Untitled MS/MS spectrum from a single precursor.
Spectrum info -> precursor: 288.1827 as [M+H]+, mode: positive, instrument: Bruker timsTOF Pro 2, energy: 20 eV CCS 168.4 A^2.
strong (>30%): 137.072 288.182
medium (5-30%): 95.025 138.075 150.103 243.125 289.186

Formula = C15H21N5O
Smiles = CC(C)n1ccc(C(=O)N(C)c2cccnc2N(C)C)n1
